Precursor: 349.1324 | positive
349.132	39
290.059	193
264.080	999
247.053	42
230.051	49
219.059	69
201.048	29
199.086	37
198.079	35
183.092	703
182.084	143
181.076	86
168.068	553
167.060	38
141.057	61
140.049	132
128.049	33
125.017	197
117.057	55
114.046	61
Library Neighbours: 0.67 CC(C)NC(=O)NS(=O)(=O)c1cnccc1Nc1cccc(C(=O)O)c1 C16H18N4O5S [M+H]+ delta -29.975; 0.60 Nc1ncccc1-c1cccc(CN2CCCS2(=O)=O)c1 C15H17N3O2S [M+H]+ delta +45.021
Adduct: [M+H]+
Candidate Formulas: C16H20N4O3S (-1.4 ppm), C9H23ClFN6O3P (+2.7 ppm), C9H26ClN6O2PS (-3.7 ppm); 43 CHNOPSFCl formulas within 5 ppm
Formula: C16H20N4O3S
Fragments: 290.059 C13H12N3O3S+, 264.080 C12H14N3O2S+, 219.059 C11H11N2OS+, 183.092 C12H11N2+, 181.076 C12H9N2+
Class: Pyridines and derivatives / Pyridinesulfonamides
Groups: aniline nitrogen, sulfonamide, urea, benzene ring, pyridine
Smiles: Cc1cccc(Nc2ccncc2S(=O)(=O)NC(=O)NC(C)C)c1
Name: Torasemide
Instrument: Orbitrap ID-X, MSn scans merged into one pseudo-MS2
Collision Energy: stepped or merged NCE 15/20/40/60
